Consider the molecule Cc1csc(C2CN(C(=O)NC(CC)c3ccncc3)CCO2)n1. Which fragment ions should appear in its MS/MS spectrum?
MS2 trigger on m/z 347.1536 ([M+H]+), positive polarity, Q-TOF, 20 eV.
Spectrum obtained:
347.154 100 C17H23N4O2S+
185.075 47 C8H13N2OS+
163.087 30 C9H11N2O+
211.054 26
114.038 13 C5H8NS+
120.081 5 C8H10N+
187.071 4
206.131 3
CCS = 175.2
